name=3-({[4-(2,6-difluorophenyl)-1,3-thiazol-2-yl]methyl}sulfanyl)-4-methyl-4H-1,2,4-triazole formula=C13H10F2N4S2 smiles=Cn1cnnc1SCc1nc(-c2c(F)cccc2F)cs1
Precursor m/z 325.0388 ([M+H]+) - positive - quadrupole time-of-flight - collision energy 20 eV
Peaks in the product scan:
mz,intensity
84.0556,8
170.0004,4
210.0191,100
212.0159,5
241.9907,7
292.0586,2
325.0392,31
CCS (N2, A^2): 164.8
